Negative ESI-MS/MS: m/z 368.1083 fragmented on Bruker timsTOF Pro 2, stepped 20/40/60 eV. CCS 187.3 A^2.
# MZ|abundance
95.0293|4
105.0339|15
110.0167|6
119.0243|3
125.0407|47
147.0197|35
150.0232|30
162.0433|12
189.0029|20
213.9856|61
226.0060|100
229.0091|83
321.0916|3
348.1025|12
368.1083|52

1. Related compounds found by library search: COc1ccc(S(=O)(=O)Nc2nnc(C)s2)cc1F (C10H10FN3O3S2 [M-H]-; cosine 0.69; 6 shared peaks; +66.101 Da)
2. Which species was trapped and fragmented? [M-H]-
3. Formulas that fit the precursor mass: C16H20FN3O4S (-0.8 ppm), C18H24ClNO3S (-2.6 ppm), C17H18F3N3OS (+9.0 ppm), C14H24ClNO8 (-9.4 ppm); 102 CHNOPSFCl formulas within 10 ppm
4. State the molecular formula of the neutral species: C16H20FN3O4S
5. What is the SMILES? COc1ccc(S(=O)(=O)Nc2nnc(CC3CCCCC3)o2)c(F)c1
